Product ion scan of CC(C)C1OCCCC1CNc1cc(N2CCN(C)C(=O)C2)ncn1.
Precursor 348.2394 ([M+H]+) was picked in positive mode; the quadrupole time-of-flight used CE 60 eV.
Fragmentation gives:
149.0833 100 C7H9N4+
136.0877 77 C7H10N3+
220.1199 66 C10H14N5O+
137.0832 62 C6H9N4+
208.1204 52 C9H14N5O+
135.0680 48 C6H7N4+
123.0671 39 C5H7N4+
163.0984 37 C8H11N4+
81.0707 30 C6H9+
110.0718 25 C5H8N3+
192.1248 17 C9H14N5+
79.0546 16 C6H7+
151.0617 13 C6H7N4O+
163.0622 12 C7H7N4O+
151.0985 12 C7H11N4+
CCS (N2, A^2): 192.9
